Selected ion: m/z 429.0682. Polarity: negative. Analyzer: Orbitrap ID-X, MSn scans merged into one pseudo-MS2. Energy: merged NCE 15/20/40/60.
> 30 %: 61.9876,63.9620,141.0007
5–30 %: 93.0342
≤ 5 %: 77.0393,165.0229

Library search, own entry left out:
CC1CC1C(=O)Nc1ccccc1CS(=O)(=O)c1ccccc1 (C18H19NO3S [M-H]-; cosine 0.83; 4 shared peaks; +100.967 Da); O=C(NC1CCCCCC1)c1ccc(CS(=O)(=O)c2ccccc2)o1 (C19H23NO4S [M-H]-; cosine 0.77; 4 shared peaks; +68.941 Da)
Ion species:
[M-H]-
Possible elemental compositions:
C21H19ClN2O4S (+0.2 ppm), C11H16F6N4O5S (+2.1 ppm), C11H20F2O15 (-3.6 ppm); 160 CHNOPSFCl formulas within 5 ppm
Assigned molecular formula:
C21H19ClN2O4S
Write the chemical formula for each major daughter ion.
93.0342 C6H5O-; 77.0393 C6H5-; 63.9620 O2S-
Unsaturation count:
13
Structure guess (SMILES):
COc1cccc(C=NNS(=O)(=O)c2ccccc2)c1OCc1cccc(Cl)c1
